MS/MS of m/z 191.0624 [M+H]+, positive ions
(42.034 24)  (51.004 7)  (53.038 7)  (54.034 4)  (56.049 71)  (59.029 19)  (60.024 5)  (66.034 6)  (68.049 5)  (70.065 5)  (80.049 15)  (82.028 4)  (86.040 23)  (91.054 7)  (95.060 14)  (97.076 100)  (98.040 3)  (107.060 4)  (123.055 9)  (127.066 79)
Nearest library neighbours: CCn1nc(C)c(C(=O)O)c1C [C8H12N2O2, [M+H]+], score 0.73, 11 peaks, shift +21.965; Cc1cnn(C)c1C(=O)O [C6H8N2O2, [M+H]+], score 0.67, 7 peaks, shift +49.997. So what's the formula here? C7H8F2N2O2. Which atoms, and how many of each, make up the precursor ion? C7H9F2N2O2+. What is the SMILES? Cc1nn(C)c(C(F)F)c1C(=O)O. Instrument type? Orbitrap ID-X. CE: 60% (normalized).
